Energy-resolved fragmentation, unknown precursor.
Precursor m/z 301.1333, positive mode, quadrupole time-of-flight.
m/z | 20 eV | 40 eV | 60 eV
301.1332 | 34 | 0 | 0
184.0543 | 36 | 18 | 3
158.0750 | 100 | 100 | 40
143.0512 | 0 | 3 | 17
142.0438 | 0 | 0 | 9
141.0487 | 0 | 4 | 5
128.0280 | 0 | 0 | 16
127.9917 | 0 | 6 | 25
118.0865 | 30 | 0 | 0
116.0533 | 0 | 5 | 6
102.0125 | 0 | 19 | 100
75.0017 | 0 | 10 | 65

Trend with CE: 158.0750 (C6H12N3S+) dominant early, 102.0125 (C2H4N3S+) dominant late.
1. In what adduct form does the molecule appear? [M+H]+
2. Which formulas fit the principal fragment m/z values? 184.0543 C7H10N3OS+; 158.0750 C6H12N3S+; 127.9917 C3H2N3OS+; 118.0865 C5H12NO2+; 102.0125 C2H4N3S+
3. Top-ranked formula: C12H20N4O3S
4. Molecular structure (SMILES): c1(NC(=O)NC2(CO)CCOC2)nnc(C(C)(C)C)s1
5. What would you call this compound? 3-(5-tert-butyl-1,3,4-thiadiazol-2-yl)-1-[3-(hydroxymethyl)oxolan-3-yl]urea
